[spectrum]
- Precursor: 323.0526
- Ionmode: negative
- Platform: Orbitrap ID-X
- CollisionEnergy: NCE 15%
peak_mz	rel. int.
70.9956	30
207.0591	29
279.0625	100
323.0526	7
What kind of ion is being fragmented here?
[M-H]-
Possible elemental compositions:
C14H16N2O3S2 (-1.1 ppm), C14H8N6O4 (-2.5 ppm), C7H19ClFN4O3PS (+3.3 ppm), C11H17O9P (-3.5 ppm); 48 CHNOPSFCl formulas within 5 ppm
Identify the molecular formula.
C14H16N2O3S2
In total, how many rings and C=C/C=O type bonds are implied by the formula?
8
Translate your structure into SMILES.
s1c(CNC(=O)c2cc(C)c(CC)s2)nc(C)c1C(=O)O
